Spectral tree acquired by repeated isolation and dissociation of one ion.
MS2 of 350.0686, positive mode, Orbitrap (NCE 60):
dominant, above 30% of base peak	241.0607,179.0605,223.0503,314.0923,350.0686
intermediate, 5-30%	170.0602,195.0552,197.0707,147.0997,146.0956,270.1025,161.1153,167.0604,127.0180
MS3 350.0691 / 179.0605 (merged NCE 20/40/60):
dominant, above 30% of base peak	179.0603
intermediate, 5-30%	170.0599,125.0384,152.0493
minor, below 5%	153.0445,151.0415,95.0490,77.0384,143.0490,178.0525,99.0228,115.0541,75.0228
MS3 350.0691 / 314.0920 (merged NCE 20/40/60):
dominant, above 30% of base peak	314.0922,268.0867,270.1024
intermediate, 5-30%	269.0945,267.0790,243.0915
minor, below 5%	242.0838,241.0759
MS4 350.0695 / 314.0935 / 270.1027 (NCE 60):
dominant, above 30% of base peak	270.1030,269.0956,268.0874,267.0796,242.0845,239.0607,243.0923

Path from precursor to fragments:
C19H13ClN3O2+, minus C7H6ClNO2 gives C12H7N2+
C19H13ClN3O2+, minus ClH gives C19H12N3O2+, minus CO2 gives C18H12N3+
Q: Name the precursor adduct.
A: [M+H]+
Q: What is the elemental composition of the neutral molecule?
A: C19H12ClN3O2
Q: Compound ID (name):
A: Silmitasertib
Q: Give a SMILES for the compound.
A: O=C(O)c1ccc2c(c1)nc(Nc1cccc(Cl)c1)c1ccncc12
